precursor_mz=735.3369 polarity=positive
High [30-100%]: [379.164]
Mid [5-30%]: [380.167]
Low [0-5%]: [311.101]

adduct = [2M+Na]+
neutral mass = 356.1736
formula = C20H24N2O4
name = N-{[2-(cyclopentyloxy)pyridin-4-yl]methyl}-2-(2-methoxyphenoxy)acetamide
smiles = COc1ccccc1OCC(=O)NCc1ccnc(OC2CCCC2)c1
instrument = Bruker timsTOF Pro 2
collision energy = 40 eV
ccs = 255.8
